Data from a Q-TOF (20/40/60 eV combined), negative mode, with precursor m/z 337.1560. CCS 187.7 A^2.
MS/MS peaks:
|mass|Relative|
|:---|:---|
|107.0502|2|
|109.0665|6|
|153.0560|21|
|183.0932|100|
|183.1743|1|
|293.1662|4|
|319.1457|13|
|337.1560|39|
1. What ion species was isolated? [M-H]-
2. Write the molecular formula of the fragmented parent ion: C20H21N2O3-
3. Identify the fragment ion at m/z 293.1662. C19H21N2O-
4. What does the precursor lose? H2O (water) to 319.1457; CO2 (carbon dioxide) to 293.1662
5. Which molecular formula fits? C20H22N2O3
6. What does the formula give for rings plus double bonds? 11
7. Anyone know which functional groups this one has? carboxylic acid, amide, benzene ring, pyridine
8. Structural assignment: Cc1ccc(-c2ccncc2)cc1NC(=O)CC1(C(=O)O)CCCC1
